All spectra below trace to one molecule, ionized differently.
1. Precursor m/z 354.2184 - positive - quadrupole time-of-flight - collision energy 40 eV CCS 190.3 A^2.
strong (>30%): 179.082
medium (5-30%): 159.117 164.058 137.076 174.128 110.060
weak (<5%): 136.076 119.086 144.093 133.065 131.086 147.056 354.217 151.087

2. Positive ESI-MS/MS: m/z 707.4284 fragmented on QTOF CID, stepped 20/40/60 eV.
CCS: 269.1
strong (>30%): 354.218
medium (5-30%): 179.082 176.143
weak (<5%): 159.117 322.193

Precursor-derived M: 353.2111 from 354.2184 as [M+H]+; 353.2106 from 707.4284 as [2M+H]+.
Question: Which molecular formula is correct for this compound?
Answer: C21H27N3O2
Question: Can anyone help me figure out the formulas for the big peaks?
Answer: from the [M+H]+ precursor, 179.082 C9H11N2O2+, 174.128 C12H16N+, 164.058 C8H8N2O2+, 159.117 C12H15+, 110.060 C6H8NO+
Question: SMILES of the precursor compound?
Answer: COc1cnccc1C(C)NC(=O)N1CCCC1c1c(C)cccc1C
